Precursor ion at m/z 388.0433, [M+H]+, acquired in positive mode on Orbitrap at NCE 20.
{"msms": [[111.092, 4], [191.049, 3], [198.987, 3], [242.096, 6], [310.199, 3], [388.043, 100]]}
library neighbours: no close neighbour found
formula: C13H18BrN5O2S
fragments: 242.096 C10H16N3O2S+, 198.987 C7H8BrN2+, 111.092 C6H11N2+
rdbe: 7
groups: sulfonamide, imidazole, pyrazole, aryl bromide
smiles: CCn1cc(S(=O)(=O)N2CC(Cn3cc(Br)cn3)C2)nc1C
